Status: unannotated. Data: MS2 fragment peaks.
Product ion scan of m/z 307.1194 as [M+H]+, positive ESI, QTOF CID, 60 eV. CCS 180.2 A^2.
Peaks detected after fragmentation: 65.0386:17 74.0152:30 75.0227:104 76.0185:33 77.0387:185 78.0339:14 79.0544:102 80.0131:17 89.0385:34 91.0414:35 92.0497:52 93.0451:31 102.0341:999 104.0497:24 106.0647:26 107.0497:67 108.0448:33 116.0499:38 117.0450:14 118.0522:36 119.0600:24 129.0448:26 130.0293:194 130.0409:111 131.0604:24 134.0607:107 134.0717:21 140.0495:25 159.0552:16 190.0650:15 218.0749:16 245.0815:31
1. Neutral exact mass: 306.1117
2. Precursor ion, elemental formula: C17H15N4O2+
3. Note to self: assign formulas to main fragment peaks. 130.0409 C7H4N3+; 130.0293 C8H4NO+; 102.0341 C7H4N+; 77.0387 C6H5+; 75.0227 C6H3+
4. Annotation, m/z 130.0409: C7H4N3+
5. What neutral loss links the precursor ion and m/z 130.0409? C10H11NO2
6. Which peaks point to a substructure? 77.0387 = phenyl
7. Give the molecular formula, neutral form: C17H14N4O2
8. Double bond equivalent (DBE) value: 13
9. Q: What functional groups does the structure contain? amide, nitrile, benzene ring, furan, pyrazole
10. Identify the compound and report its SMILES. Cc1ccc(-c2n[nH]c(NC(=O)c3cccc(C#N)c3)c2C)o1
